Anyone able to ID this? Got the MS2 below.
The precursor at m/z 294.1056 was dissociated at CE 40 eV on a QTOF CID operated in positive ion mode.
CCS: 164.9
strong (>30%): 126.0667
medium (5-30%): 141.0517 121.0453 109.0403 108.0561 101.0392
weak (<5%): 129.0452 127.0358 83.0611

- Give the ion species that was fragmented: [M+H]+
- Which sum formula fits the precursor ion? C14H14F2N3O2+
- What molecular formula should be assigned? C14H13F2N3O2
- Functional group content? amide, benzene ring, pyrimidine, aryl fluoride
- Annotated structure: Cc1cc(NC(=O)CCc2cc(F)ccc2F)nc(=O)[nH]1
